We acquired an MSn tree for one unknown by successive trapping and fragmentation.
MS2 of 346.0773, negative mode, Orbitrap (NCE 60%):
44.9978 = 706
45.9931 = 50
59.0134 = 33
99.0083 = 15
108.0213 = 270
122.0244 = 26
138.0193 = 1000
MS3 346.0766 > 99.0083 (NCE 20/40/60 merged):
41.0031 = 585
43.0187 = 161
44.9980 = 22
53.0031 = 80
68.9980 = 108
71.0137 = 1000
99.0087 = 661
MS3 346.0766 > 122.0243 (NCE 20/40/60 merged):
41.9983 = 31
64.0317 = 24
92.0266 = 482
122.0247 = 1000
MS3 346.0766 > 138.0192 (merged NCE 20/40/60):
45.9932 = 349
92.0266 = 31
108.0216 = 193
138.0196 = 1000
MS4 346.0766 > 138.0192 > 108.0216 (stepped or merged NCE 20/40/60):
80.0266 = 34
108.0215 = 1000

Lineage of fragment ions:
C13H16NO10- -(C9H13NO7)-> C4H3O3-
C13H16NO10- -(C7H12O8)-> C6H4NO2-
C13H16NO10- -(C7H12O7)-> C6H4NO3- -(NO)-> C6H4O2-
ADDUCT	[M+HCOO]-
FORMULA	C12H15NO8
CLASS	Carbohydrates and carbohydrate conjugates
SMILES	O=[N+]([O-])c1ccccc1OC1OC(CO)C(O)C(O)C1O
